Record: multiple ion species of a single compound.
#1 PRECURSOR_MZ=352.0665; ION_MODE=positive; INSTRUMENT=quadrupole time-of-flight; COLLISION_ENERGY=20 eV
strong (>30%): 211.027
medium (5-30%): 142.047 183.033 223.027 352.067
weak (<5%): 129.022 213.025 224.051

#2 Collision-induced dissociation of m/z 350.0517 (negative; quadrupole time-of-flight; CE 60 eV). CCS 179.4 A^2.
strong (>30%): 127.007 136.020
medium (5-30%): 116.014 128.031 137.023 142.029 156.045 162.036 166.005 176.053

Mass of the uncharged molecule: 351.0592 from 352.0665 as [M+H]+, 351.0590 from 350.0517 as [M-H]-.
{"formula": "C16H12ClF2N3O2", "fragments": "from the [M+H]+ precursor, 224.051 C11H8F2NO2+, 223.027 C10H8ClN2O2+, 211.027 C9H8ClN2O2+, 142.047 C7H6F2N+, 129.022 C5H6ClN2+", "smiles": "O=C(Nc1ccc(Cl)cn1)C1CC(=O)N(c2ccc(F)cc2F)C1"}
